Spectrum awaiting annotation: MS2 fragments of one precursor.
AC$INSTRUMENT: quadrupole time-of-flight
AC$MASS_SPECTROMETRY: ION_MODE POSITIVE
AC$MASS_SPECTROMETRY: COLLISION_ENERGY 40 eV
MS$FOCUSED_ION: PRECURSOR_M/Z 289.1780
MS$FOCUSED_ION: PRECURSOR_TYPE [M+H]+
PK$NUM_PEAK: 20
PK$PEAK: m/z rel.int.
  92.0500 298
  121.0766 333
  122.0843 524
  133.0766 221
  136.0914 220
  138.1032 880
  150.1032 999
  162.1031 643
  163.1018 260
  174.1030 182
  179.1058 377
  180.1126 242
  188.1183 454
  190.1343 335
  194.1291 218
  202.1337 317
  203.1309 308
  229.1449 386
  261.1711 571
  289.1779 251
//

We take [M+H]+, so the intact neutral weighs 289.1780 - 1.0073 = 288.1707 Da.
15 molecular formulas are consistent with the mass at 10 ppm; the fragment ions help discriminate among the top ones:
C11H21FN6O2 -1.0 ppm, 74%
C12H25N4O2P -2.7 ppm, 66%
C14H20N6O +3.0 ppm, 94%
C18H24O3 -6.3 ppm, 53%
C11H24N6OS -8.7 ppm, 56%
C14H20N6O explains the most fragment signal, so it is taken as the formula (+3.0 ppm, 8 rings plus double bonds).
Reading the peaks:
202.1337 C12H16N3+, loss of C2H5N3O
190.1343 C11H16N3+, loss of C3H5N3O
188.1183 C11H14N3+, loss of C3H7N3O
162.1031 C9H12N3+, loss of C5H9N3O
150.1032 C8H12N3+, loss of C6H9N3O
138.1032 C7H12N3+, loss of C7H9N3O
122.0843 C7H10N2+, loss of C7H11N4O
121.0766 C7H9N2+, loss of C7H12N4O
92.0500 C6H6N+, loss of C8H15N5O
Fragmentation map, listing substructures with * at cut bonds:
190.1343 *C1CN(c2cc(C)nc(CC)n2)CC1*
188.1183 *C1CN(c2cc(C)nc(CC)n2)CC1*
162.1031 *CN(C*)c1cc(C)nc(CC)n1
138.1032 *N(*)c1cc(C)nc(CC)n1
Result: 2-ethyl-4-[(3S,4S)-3-methoxy-4-(1H-1,2,3-triazol-4-yl)pyrrolidin-1-yl]-6-methylpyrimidine | C14H20N6O | CCc1nc(C)cc(N2CC(OC)C(c3c[nH]nn3)C2)n1
